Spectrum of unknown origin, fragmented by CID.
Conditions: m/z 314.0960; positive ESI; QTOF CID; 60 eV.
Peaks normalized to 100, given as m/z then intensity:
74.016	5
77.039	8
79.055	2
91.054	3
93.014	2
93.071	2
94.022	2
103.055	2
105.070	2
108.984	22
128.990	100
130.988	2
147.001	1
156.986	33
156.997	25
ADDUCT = [M+H]+
NEUTRAL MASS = 313.0881
PRECURSOR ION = C15H18ClFNO3+
FRAGMENTS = 156.986 C7H3ClFO+; 128.990 C6H3ClF+; 108.984 C6H2Cl+
FORMULA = C15H17ClFNO3
RDBE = 7
GROUPS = amide; alcohol; benzene ring; aryl fluoride; aryl chloride
SMILES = O=C(NC1CC(O)C12CCOCC2)c1ccc(Cl)c(F)c1
